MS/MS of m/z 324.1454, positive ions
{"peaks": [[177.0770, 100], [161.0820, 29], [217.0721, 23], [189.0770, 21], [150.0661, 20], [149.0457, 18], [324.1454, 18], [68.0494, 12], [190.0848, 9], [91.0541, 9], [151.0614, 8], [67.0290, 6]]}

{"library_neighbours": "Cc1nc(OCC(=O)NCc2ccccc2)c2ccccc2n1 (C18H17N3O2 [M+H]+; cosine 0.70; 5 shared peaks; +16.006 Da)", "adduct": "[M+H]+", "candidate_formulas": "C17H17N5O2 (-0.3 ppm), C14H26FNO2S2 (-2.4 ppm), C16H21NO6 (+3.8 ppm); 17 CHNOPSFCl formulas within 5 ppm", "formula": "C17H17N5O2", "precursor_ion": "C17H18N5O2+", "groups": "amide; benzene ring; imidazole; pyrimidine", "smiles": "O=C(Cn1cnc2nc3n(c2c1=O)CCC3)NCc1ccccc1", "name": "N-benzyl-2-(4-oxo-4,6,7,8-tetrahydro-3H-pyrrolo[2,1-f]purin-3-yl)acetamide", "instrument": "Orbitrap ID-X, MSn scans merged into one pseudo-MS2", "collision_energy": "merged NCE 20/40/60"}
